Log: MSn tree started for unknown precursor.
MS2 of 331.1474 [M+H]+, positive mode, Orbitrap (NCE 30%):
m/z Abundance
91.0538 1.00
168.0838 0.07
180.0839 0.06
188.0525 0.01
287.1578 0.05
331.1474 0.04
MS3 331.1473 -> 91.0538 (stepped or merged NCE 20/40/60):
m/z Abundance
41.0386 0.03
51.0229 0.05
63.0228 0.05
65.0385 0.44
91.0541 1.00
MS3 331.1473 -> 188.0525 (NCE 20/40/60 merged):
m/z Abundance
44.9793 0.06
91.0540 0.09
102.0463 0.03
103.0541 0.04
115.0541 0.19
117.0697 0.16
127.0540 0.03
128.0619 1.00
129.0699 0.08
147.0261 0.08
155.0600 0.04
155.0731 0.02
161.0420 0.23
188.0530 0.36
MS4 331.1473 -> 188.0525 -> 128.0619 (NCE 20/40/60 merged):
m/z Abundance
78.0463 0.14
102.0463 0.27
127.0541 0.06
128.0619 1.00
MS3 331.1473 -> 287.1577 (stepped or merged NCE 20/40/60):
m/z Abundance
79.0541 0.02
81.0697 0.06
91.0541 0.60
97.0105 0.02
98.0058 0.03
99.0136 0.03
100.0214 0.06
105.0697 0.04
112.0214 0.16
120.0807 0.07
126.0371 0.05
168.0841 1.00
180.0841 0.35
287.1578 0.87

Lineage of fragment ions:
C18H23N2O2S+ -(C11H16N2O2S)-> C7H7+
C18H23N2O2S+ -(CO2)-> C17H23N2S+
formula: C18H22N2O2S
smiles: C1CCCCC1c1csc(CNC(=O)OCc2ccccc2)n1
name: benzyl ((4-cyclohexylthiazol-2-yl)methyl)carbamate
